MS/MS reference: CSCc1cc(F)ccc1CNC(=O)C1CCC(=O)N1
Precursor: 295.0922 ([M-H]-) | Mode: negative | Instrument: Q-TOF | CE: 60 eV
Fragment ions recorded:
109.0424;100
82.0299;29
134.0409;22
127.0503;6
162.0345;4
176.0532;4
164.0547;3
165.0532;3
133.0314;3
114.0350;3
127.0561;3
114.0381;3
98.0062;2
140.0093;2
67.0290;2
201.0474;2
Collision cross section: 168.5
